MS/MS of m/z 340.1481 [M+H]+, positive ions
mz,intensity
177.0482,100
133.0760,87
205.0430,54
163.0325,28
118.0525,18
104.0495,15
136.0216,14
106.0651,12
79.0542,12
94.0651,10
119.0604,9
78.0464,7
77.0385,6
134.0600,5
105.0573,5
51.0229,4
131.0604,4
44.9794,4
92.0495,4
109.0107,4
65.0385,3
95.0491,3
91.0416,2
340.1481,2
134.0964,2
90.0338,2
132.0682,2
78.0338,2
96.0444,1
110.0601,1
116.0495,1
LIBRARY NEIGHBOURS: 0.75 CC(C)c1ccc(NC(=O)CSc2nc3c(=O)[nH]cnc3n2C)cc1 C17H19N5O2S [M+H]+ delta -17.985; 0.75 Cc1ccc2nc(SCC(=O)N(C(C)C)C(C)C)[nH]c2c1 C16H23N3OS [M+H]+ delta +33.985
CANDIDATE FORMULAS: C19H21N3OS (+0.9 ppm), C9H19F2N9OS (+2.0 ppm), C10H21F4N3O5 (-2.7 ppm), C17H26NO2PS (-4.0 ppm), C24H18FN (-4.4 ppm); 24 CHNOPSFCl formulas within 5 ppm
FORMULA: C19H21N3OS
FRAGMENTS: 205.0430 C10H9N2OS+; 177.0482 C9H9N2S+; 133.0760 C8H9N2+
RDBE: 11
SMILES: Cc1cccc2[nH]c(SCC(=O)N(c3ccccc3)C(C)C)nc12
INSTRUMENT: Orbitrap ID-X, MSn scans merged into one pseudo-MS2
COLLISION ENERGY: merged NCE 20/30/40/60
